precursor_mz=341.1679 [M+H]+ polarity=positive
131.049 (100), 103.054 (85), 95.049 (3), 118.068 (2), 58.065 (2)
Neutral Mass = 340.1609
Formula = C20H24N2OS
Fragments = 131.049 C9H7O+, 103.054 C8H7+
Rdbe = 10
Class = Cinnamic acids and derivatives / Cinnamic acid amides
Smiles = CN(C)CCCSc1ccccc1NC(=O)C=Cc1ccccc1
Name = Cinanserin
Instrument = Orbitrap ID-X
Collision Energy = NCE 60%
